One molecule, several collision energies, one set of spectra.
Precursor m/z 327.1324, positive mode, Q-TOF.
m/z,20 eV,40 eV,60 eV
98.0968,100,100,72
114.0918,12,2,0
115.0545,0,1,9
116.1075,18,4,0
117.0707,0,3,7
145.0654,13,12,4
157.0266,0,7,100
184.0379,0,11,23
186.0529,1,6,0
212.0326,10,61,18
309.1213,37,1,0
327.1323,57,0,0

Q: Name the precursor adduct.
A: [M+H]+
Q: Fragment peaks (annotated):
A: 309.1213 C16H16F3N2O+, 212.0326 C10H5F3NO+, 184.0379 C9H5F3N+, 116.1075 C6H14NO+, 114.0918 C6H12NO+, 98.0968 C6H12N+
Q: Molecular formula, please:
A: C16H17F3N2O2
Q: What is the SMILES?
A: CN(C(=O)c1cc2ccc(C(F)(F)F)cc2[nH]1)C1CCCC1O
